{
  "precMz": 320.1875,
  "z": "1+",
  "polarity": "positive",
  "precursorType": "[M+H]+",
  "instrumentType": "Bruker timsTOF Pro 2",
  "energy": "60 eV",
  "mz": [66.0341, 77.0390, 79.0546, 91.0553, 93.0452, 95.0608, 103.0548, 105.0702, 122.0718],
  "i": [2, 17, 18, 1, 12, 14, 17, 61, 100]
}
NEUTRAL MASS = 319.1797
FORMULA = C19H21N5
DIAGNOSTIC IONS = 77.0390 = phenyl
SMILES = Cc1cc(N2CCc3c(ncn3CCc3ccccc3)C2)ncn1
